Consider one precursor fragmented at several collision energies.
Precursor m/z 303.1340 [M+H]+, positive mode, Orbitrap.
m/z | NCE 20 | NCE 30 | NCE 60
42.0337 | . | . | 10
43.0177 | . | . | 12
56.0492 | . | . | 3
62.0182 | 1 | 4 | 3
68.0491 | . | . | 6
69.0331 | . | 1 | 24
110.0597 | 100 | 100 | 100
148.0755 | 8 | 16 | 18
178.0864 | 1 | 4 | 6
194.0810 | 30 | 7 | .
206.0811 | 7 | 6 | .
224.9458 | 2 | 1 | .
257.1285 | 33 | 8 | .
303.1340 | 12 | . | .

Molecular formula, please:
C16H18N2O4
Output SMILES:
Cc1nc(CN2CCOc3ccccc3C2C(=O)O)oc1C
